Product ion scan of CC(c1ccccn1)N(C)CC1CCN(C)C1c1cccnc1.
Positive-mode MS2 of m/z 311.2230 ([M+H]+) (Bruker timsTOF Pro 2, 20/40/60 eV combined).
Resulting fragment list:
INTENSE:
106.0655	149.1079	311.2235
MODERATE:
78.0338	117.0577	130.0657	132.0813	175.1237
CCS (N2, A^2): 171.2
